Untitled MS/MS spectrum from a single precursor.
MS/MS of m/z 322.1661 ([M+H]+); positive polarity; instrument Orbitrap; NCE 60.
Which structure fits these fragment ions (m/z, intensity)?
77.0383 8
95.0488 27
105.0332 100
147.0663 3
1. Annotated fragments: 147.0663 C7H7N4+; 105.0332 C7H5O+; 95.0488 C6H7O+; 77.0383 C6H5+
2. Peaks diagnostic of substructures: 105.0332 = benzoyl, 77.0383 = phenyl
3. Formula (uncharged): C18H19N5O
4. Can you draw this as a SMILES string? O=C(c1ccccc1)N1CCCN(c2ncnc3[nH]ccc23)CC1
